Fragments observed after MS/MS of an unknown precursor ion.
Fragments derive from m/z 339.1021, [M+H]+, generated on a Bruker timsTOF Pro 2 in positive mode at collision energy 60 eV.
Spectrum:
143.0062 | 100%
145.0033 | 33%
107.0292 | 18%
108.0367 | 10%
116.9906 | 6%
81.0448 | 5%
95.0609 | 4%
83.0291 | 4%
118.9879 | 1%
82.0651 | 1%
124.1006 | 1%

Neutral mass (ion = [M+H]+): 339.1021 - 1.0073 = 338.0948 Da.
Of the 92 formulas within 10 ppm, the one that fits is C15H16ClFN4O2 (+0.7 ppm, RDBE 9).
The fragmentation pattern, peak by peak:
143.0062 C7H5ClF+, loss of C8H12N4O2
108.0367 C7H5F+, loss of C8H12ClN4O2
107.0292 C7H4F+, loss of C8H13ClN4O2
Cleavage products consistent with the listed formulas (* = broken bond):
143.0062 *Cc1ccc(Cl)c(F)c1
108.0367 *Cc1ccc(*)c(F)c1
107.0292 *Cc1ccc(*)c(F)c1
Solution: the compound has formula C15H16ClFN4O2 and SMILES O=C(O)c1cn(C2CCCN(Cc3ccc(Cl)c(F)c3)C2)nn1.
